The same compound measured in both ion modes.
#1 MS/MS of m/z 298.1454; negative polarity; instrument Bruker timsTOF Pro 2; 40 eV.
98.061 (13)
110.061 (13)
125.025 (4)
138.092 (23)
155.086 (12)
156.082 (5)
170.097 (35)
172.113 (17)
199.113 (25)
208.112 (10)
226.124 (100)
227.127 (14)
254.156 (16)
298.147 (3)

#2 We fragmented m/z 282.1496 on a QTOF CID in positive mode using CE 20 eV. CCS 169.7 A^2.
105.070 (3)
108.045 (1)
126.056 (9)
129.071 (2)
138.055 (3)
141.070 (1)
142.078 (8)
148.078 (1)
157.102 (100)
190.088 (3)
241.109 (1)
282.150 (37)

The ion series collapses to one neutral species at 299.1527 from 298.1454 as [M-H]-; 299.1529 from 282.1496 as [M+H-H2O]+.
Q: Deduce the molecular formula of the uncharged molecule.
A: C18H21NO3
Q: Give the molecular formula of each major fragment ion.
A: from the [M-H]- precursor, 226.124 C15H16NO-, 199.113 C14H15O-, 172.113 C12H14N-, 170.097 C12H12N-, 138.092 C8H12NO-
Q: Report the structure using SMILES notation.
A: Cc1ccc(C23CC2CN(C(=O)C2CCC2C(=O)O)C3)cc1
